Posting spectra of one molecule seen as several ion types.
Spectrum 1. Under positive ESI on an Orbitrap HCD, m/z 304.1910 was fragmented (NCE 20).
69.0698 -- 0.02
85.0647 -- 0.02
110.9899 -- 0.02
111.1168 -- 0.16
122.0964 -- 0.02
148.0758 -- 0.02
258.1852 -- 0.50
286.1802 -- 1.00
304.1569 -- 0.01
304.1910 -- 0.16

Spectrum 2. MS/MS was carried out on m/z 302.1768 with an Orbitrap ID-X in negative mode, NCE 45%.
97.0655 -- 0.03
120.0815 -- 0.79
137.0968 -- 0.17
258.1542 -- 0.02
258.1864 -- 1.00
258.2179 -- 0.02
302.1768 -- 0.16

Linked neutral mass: 303.1837 from 304.1910 as [M+H]+; 303.1841 from 302.1768 as [M-H]-
1. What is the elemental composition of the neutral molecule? C18H25NO3
2. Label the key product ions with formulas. from the [M+H]+ precursor, 286.1802 C18H24NO2+; 258.1852 C17H24NO+; 111.1168 C8H15+
3. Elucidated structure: C1(C)(C(=O)O)CCC(C(=O)Nc2ccc(C)c(C)c2)C1(C)C
